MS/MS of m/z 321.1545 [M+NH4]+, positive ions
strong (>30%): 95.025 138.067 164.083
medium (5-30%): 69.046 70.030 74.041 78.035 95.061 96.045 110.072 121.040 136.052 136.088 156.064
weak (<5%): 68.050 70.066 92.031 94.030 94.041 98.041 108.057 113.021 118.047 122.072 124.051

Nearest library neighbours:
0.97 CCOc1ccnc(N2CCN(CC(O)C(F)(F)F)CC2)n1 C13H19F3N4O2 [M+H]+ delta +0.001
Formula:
C15H17N3O4
Q: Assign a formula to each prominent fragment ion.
138.067 C6H8N3O+; 136.088 C7H10N3+; 136.052 C6H6N3O+; 121.040 C6H5N2O+; 110.072 C5H8N3+; 78.035 C5H4N+; 70.030 C3H4NO+; 69.046 C3H5N2+
IHD?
9
Structure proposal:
N(C(=O)CCc1cnn(C)c1)c1ccc(C(=O)O)c(OC)c1
Instrument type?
Bruker timsTOF Pro 2
Energy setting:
60 eV
Collision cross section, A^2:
173.1
